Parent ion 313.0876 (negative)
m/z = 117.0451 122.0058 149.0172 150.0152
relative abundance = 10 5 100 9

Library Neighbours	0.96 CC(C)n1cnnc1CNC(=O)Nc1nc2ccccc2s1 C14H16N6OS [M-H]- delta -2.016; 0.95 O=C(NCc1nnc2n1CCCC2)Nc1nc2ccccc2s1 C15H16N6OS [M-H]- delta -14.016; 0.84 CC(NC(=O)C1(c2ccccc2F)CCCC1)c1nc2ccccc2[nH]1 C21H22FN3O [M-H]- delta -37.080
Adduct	[M-H]-
Formula	C14H14N6OS
Fragments	149.0172 C7H5N2S-
Smiles	O=C(NCc1nnc2n1CCC2)Nc1nc2ccccc2s1
Instrument	Bruker timsTOF Pro 2
Collision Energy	60 eV
Ccs	187.6
